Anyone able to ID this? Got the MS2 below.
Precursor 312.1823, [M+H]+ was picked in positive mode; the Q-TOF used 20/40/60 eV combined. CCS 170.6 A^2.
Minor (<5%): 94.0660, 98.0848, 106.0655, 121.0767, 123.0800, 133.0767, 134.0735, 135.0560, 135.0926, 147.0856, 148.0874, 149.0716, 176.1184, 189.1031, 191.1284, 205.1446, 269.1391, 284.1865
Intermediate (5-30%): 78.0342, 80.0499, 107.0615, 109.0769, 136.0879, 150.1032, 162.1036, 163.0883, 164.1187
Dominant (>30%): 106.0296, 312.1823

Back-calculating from [M+H]+, 312.1823 - 1.0073 yields a neutral mass of 311.1750 Da.
Entry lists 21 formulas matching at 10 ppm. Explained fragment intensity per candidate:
C17H21N5O +1.3 ppm, 99%
C14H22FN5O2 -2.3 ppm, 96%
C14H25N5OS -9.5 ppm, 97%
Coverage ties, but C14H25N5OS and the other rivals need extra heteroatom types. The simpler C17H21N5O is right (+1.3 ppm; RDBE 10).
Product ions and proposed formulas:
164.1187 C9H14N3+, loss of C8H8N2O
163.0883 C9H11N2O+, loss of C8H11N3
162.1036 C9H12N3+, loss of C8H10N2O
150.1032 C8H12N3+, loss of C9H10N2O
136.0879 C7H10N3+, loss of C10H12N2O
106.0296 C6H4NO+, loss of C11H18N4
78.0342 C5H4N+, loss of C12H18N4O
Explained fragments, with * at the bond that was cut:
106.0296 *C(=O)c1ccncc1
78.0342 *c1ccncc1
The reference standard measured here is 1-(3,6-dimethylpyrazin-2-yl)-4-(pyridine-4-carbonyl)-1,4-diazepane, C17H21N5O, C(=O)(c1ccncc1)N1CCCN(c2nc(C)cnc2C)CC1.
